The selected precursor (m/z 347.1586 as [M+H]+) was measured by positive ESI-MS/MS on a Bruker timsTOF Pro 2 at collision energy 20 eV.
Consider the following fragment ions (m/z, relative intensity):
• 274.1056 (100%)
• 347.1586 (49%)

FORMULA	C16H21F3N2O3
SMILES	CN(C)C(=O)C1CCCN1CCOc1ccc(OC(F)(F)F)cc1
